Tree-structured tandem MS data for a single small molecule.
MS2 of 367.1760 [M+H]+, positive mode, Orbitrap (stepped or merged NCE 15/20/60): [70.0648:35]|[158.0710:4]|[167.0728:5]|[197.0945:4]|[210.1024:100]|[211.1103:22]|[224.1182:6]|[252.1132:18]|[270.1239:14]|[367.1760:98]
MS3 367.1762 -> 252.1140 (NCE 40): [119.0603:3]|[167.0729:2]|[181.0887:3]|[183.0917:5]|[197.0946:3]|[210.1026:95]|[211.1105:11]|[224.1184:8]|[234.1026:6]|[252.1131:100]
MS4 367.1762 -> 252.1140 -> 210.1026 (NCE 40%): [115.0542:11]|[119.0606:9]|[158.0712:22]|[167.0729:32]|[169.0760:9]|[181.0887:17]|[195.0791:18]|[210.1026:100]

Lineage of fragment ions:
C20H23N4O3+ -(C5H9NO2)-> C15H14N3O+ -(C2H2O)-> C13H12N3+
{"formula": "C20H22N4O3", "smiles": "Cc1nc2c3ccccc3nn2c(C)c1CCC(=O)N1CCCC1C(=O)O"}
